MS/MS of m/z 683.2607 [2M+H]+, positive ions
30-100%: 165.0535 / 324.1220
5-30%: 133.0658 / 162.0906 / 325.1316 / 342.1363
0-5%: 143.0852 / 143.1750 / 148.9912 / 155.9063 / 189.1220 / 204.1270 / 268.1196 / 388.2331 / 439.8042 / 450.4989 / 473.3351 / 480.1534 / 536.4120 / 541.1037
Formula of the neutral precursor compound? C19H19NO5
Peak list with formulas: 342.1363 C19H20NO5+; 324.1220 C19H18NO4+; 165.0535 C9H9O3+
Structure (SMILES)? c12ccccc1OCCC2C(=O)NCc1ccc(OC)c(C(=O)O)c1
Instrument: Bruker timsTOF Pro 2
Collision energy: 40 eV
Collision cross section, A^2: 242.5
